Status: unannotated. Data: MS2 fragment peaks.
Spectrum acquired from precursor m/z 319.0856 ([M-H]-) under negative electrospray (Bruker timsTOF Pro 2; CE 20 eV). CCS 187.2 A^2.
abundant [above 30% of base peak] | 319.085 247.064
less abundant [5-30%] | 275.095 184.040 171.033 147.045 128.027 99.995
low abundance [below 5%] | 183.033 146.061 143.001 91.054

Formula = C16H17ClN2O3
Smiles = C(Cc1ccccc1)(NC(=O)c1cc(Cl)cn1CC)C(=O)O
